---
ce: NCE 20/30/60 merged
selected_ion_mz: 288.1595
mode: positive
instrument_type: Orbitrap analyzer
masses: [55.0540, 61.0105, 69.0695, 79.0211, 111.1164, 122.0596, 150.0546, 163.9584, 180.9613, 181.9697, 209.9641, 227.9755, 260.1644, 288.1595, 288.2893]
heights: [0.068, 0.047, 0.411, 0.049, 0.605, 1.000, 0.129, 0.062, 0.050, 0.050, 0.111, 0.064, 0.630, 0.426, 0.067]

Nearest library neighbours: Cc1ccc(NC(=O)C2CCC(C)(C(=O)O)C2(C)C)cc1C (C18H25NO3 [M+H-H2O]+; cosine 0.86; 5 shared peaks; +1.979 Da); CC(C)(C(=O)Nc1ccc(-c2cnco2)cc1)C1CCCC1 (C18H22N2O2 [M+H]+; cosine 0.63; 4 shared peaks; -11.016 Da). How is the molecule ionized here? [M+H-H2O]+. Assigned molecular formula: C17H23NO4. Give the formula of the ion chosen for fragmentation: C17H22NO3+. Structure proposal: COc1ccc(NC(=O)C2CCC(C)(C(=O)O)C2(C)C)cc1.
